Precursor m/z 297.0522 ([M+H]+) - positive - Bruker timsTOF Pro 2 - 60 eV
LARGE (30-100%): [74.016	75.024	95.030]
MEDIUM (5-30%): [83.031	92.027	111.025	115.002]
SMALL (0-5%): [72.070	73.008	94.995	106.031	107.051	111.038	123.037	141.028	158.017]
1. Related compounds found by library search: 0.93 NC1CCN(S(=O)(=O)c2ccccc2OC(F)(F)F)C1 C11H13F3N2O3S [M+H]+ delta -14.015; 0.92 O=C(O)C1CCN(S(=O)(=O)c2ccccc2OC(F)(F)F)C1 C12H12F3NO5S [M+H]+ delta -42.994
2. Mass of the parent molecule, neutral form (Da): 296.0442
3. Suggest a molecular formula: C10H11F3N2O3S
4. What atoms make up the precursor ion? C10H12F3N2O3S+
5. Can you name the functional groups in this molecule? secondary amine, sulfonamide, benzene ring, trifluoromethyl
6. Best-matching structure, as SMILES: O=S(=O)(NC1CNC1)c1ccccc1OC(F)(F)F
7. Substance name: N-(azetidin-3-yl)-2-(trifluoromethoxy)benzene-1-sulfonamide
